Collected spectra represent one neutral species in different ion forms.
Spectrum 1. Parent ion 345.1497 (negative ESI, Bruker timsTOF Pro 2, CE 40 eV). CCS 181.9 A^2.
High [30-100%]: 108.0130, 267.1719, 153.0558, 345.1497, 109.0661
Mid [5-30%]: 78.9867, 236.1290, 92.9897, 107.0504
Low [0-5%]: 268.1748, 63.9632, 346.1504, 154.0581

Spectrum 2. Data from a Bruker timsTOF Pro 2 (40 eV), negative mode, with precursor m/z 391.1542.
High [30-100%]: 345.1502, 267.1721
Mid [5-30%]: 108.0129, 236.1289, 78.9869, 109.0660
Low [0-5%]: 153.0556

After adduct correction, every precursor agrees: 346.1570 from 345.1497 as [M-H]-; 346.1560 from 391.1542 as [M+HCOO]-.
Which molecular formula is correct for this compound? C15H26N2O5S
Q: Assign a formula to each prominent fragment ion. from the [M+HCOO]- precursor, 345.1502 C15H25N2O5S-; 267.1721 C14H23N2O3-; 236.1289 C13H18NO3-; 108.0129 C2H6NO2S-; 78.9869 CH3O2S-
Please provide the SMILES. CN(C1CCN(C(=O)C2CCCC(C(=O)O)C2)CC1)S(C)(=O)=O
Can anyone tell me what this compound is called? 3-[4-(N-methylmethanesulfonamido)piperidine-1-carbonyl]cyclohexane-1-carboxylic acid
